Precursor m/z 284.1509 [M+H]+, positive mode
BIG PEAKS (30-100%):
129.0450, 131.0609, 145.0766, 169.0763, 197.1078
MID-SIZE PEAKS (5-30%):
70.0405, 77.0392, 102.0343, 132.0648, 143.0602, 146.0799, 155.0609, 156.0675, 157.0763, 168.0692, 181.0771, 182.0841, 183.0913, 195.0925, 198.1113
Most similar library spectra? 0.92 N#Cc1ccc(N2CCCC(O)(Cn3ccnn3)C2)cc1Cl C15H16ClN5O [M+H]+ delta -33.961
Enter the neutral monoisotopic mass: 283.1433
Molecular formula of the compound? C15H17N5O
double_bond_equivalents: 10
Putative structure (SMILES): N#Cc1ccc(N2CCCC(O)(Cn3ccnn3)C2)cc1
Common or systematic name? 4-{3-hydroxy-3-[(1H-1,2,3-triazol-1-yl)methyl]piperidin-1-yl}benzonitrile
Instrument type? Bruker timsTOF Pro 2
Collision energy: 40 eV
Collision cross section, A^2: 175.9
